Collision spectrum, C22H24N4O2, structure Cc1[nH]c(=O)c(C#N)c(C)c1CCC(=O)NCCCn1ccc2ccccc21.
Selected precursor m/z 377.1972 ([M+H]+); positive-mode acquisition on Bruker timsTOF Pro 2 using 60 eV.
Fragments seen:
77.038;22 91.054;35 92.049;42
100.076;47 106.066;73 115.055;25
116.050;82 117.058;120 118.053;38
130.066;89 132.081;356 133.078;215
134.061;27 143.061;68 161.071;999
175.087;42 203.082;48
Collision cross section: 183.1
